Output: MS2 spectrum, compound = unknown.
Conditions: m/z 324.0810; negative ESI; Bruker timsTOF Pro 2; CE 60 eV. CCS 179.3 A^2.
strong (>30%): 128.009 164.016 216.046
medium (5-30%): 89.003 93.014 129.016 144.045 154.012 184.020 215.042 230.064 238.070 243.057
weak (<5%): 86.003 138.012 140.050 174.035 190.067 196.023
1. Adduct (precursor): [M-H]-
2. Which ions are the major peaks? 238.070 C12H10F2NO2-; 196.023 C9H4F2NO2-; 164.016 C8H3FNO2-; 154.012 C7H2F2NO-; 129.016 C6H3F2O-; 93.014 C6H2F-; 89.003 C6HO-
3. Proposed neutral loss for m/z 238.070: C2H2N2O2
4. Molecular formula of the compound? C14H13F2N3O4
5. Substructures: amide, phenol, benzene ring, piperidine, aryl fluoride
6. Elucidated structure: c1cc(F)c(O)c(F)c1C(=O)N1CCC(c2n[nH]c(=O)o2)CC1
